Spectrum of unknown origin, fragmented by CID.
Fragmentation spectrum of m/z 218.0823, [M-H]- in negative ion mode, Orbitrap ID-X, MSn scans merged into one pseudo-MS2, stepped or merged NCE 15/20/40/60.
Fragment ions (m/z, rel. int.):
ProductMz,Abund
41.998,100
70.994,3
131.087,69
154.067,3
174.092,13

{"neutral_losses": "CO2 (carbon dioxide) to 174.092", "diagnostic_ions": "41.998 = cyanate", "formula": "C12H13NO3", "smiles": "O=C1CCC(C(=O)O)(c2ccccc2)CN1"}
